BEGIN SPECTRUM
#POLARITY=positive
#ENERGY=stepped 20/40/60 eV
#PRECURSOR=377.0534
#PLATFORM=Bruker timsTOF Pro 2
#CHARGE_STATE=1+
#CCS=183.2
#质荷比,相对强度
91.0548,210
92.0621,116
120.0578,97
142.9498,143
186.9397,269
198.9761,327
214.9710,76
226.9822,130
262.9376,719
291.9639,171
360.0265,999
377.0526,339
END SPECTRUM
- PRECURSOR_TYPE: [M+H]+
- So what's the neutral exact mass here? 376.0456
- Which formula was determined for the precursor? C14H22BrN2O3S+
- Product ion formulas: 360.0265 C14H19BrNO3S+, 291.9639 C9H11BrNO3S+, 262.9376 C8H8BrO3S+, 198.9761 C8H8BrO+, 91.0548 C7H7+
- formula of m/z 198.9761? C8H8BrO+
- What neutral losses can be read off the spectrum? H3N (ammonia) to 360.0265
- Suggest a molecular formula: C14H21BrN2O3S
- How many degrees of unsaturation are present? 5
- Can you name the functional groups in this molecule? primary amine; sulfonamide; benzene ring; piperidine; aryl bromide
- Name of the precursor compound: 1-(3-bromo-4-ethoxybenzenesulfonyl)-2-methylpiperidin-4-amine
- Which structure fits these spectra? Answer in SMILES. c1(OCC)ccc(S(=O)(=O)N2CCC(N)CC2C)cc1Br
